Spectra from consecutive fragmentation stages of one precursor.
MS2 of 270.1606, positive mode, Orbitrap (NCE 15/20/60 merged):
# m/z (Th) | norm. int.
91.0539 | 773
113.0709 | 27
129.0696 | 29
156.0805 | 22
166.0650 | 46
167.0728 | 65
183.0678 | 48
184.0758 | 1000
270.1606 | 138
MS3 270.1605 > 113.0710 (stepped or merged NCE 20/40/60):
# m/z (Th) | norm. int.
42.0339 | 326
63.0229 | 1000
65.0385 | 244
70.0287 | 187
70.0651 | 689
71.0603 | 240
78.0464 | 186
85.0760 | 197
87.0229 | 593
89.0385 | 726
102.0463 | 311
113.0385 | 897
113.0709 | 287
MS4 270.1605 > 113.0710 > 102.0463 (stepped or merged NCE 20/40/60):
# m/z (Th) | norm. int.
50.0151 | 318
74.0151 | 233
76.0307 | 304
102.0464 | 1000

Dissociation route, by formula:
C16H20N3O+ -(C11H11N)-> C5H9N2O+
ADDUCT	[M+H]+
FORMULA	C16H19N3O
SMILES	O=C(c1cccn1Cc1ccccc1)N1CCNCC1
